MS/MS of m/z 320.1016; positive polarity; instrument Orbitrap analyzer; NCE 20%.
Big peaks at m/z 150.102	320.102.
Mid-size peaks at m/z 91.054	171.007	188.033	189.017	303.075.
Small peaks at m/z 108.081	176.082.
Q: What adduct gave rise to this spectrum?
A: [M+H]+
Q: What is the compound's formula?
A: C13H14ClN7O
Q: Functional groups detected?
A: amide; guanidine; benzene ring; aryl chloride
Q: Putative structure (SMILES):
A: NC(=NCc1ccccc1)NC(=O)c1nc(Cl)c(N)nc1N
Q: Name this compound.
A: Benzamil
